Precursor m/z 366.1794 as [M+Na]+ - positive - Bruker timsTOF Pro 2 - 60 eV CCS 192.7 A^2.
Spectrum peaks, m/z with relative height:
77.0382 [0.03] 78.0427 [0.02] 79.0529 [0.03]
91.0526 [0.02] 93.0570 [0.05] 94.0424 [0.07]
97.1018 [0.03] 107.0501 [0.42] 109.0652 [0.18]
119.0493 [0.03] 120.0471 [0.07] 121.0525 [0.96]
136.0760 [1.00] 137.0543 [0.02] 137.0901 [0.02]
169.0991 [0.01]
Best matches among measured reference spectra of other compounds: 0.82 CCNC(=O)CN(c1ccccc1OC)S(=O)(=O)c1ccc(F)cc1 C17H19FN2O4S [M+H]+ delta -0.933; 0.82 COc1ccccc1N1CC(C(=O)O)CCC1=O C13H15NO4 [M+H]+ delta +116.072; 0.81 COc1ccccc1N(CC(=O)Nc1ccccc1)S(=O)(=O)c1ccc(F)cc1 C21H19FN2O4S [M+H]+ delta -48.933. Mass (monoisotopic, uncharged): 343.1896. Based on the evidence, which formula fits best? C19H25N3O3. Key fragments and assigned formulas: 136.0760 C8H10NO+, 119.0493 C8H7O+, 109.0652 C7H9O+, 107.0501 C7H7O+, 97.1018 C7H13+, 93.0570 C6H7N+. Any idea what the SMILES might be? COc1ccccc1C(NC(=O)CC1CCCCC1)c1noc(C)n1. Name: 2-cyclohexyl-N-[(2-methoxyphenyl)(5-methyl-1,2,4-oxadiazol-3-yl)methyl]acetamide.
